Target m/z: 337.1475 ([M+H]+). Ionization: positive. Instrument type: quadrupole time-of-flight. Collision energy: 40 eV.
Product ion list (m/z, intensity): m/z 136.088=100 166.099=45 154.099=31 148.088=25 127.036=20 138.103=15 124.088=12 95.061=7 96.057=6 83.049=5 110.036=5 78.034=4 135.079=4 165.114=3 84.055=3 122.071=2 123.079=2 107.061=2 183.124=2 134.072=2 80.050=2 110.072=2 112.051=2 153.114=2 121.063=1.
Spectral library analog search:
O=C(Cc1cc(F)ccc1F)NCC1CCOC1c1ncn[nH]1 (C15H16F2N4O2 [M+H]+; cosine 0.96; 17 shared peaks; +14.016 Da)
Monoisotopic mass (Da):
336.1398
Formula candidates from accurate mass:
C8H20ClF3N8O (+0.5 ppm), C16H18F2N4O2 (+1.3 ppm), C12H23F3O7 (+1.9 ppm), C10H20N6O7 (+2.6 ppm), C9H15F3N10O (+5.9 ppm); 57 CHNOPSFCl formulas within 10 ppm
Molecular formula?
C16H18F2N4O2
Write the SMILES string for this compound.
Cc1nnc(C2OCCC2CNC(=O)Cc2ccc(F)cc2F)[nH]1
